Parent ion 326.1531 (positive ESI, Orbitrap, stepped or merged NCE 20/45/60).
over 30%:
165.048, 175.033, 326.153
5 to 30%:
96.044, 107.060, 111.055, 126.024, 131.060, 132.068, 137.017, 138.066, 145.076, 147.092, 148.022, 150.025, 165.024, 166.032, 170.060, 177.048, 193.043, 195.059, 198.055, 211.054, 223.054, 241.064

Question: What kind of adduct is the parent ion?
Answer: [M+H]+
Question: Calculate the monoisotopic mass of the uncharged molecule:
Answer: 325.1460
Question: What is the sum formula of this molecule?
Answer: C15H23N3O3S
Question: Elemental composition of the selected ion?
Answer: C15H24N3O3S+
Question: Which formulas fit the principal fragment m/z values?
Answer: 241.064 C10H13N2O3S+, 211.054 C9H11N2O2S+, 175.033 C9H7N2S+, 165.048 C8H9N2S+, 145.076 C9H9N2+
Question: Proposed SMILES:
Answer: OCC1CCN(c2ncccc2S(=O)(=O)N2CCCCC2)C1
